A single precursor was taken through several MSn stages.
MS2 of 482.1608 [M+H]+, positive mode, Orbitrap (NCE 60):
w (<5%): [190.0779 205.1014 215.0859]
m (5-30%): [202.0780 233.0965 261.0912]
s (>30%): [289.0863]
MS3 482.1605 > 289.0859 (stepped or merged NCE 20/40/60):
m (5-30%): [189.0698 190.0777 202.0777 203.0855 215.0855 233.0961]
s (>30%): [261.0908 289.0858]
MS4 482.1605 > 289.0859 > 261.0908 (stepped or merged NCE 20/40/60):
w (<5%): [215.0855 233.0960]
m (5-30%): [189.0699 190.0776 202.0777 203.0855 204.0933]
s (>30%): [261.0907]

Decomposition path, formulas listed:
C29H24NO6+ -(C10H11NO3)-> C19H13O3+ -(CO)-> C18H13O2+
Assigned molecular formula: C29H23NO6
Which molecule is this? EiM07-29223
Q: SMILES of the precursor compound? Cc1c(CC(=O)NC(Cc2ccccc2)C(=O)O)c(=O)oc2cc3occ(-c4ccccc4)c3cc12
